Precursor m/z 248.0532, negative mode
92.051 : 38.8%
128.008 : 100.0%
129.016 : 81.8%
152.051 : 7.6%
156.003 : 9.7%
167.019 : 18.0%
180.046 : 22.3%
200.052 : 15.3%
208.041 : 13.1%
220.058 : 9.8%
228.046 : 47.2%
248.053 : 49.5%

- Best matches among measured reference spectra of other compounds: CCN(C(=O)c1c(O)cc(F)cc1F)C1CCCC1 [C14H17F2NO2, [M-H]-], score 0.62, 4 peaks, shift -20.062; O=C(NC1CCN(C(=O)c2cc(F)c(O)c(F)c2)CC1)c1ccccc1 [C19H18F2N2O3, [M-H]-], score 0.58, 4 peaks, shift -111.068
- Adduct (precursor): [M-H]-
- Monoisotopic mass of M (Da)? 249.0601
- Which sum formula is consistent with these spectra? C13H9F2NO2
- Major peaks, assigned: 228.046 C13H7FNO2-; 129.016 C6H3F2O-; 128.008 C6H2F2O-
- Groups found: amide; phenol; benzene ring; aryl fluoride; alkyne
- Best-matching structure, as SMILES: C#CCN(CC#C)C(=O)c1c(O)cc(F)cc1F
- Name: 2,4-difluoro-6-hydroxy-N,N-bis(prop-2-yn-1-yl)benzamide
- Instrument: Bruker timsTOF Pro 2
- CE: 20 eV
- CCS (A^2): 151.8
